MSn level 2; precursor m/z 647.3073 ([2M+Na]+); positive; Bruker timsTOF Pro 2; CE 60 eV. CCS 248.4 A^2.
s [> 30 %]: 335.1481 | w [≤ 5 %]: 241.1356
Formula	C17H20N4O2
Fragments	335.1481 C17H20N4NaO2+
